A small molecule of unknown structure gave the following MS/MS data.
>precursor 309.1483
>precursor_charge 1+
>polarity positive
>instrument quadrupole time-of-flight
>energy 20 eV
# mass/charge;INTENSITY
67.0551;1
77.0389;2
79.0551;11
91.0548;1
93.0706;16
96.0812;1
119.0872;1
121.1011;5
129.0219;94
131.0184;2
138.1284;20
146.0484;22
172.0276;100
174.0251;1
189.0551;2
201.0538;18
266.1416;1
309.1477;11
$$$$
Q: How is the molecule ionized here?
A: [M+H]+
Q: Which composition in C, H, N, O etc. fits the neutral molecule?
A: C15H21ClN4O
Q: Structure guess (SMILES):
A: Cn1cc(Cl)c(CNC(=O)N2CC(C3CC3)C2C2CC2)n1
